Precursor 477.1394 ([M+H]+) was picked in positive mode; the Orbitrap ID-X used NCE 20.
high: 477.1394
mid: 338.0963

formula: C25H21FN4O3S
smiles: COc1ccccc1-n1c(CNC(=O)c2ccccc2F)nnc1SCC(=O)c1ccccc1
